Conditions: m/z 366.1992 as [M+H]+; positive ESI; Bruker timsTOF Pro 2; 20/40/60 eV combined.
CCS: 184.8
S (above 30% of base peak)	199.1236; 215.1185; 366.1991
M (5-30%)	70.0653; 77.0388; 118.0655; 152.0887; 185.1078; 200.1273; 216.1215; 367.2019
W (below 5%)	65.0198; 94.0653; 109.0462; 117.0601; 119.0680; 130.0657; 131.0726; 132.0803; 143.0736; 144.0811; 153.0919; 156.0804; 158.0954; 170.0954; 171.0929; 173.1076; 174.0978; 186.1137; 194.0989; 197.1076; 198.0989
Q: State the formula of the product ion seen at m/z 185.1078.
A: C12H13N2+
Q: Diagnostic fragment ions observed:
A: 77.0388 = phenyl
Q: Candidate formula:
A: C19H25F2N3O2
Q: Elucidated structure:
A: Cc1nn(-c2ccccc2)c(C)c1C1COCCN1CCOCC(F)F
Q: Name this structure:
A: 4-[2-(2,2-difluoroethoxy)ethyl]-3-(3,5-dimethyl-1-phenyl-1H-pyrazol-4-yl)morpholine
